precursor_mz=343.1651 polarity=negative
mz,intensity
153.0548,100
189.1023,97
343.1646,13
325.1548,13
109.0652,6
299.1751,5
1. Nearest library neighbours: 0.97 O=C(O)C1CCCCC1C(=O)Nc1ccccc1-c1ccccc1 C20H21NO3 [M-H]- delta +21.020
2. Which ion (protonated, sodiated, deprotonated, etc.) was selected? [M-H]-
3. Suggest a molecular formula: C19H24N2O4
4. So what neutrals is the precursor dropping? H2O (water) to 325.1548, CO2 (carbon dioxide) to 299.1751
5. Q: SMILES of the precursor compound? c1(NC(=O)C2CCCCC2C(=O)O)cccc(NC(=O)C2CC2)c1C
6. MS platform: Orbitrap ID-X
7. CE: NCE 30%
